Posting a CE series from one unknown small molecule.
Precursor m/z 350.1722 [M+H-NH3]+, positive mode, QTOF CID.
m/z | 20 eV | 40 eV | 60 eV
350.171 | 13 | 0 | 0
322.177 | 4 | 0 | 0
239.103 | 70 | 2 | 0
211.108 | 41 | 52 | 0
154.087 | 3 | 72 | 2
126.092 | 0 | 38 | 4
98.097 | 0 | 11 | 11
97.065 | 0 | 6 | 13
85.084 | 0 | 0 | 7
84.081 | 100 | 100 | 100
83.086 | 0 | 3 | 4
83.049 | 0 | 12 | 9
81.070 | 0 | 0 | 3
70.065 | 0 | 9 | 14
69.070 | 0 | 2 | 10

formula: C17H26N4O5
smiles: CCC1(CC)C(=O)N(C)C(=O)N(CC(=O)N2CCCCC2C(N)=O)C1=O
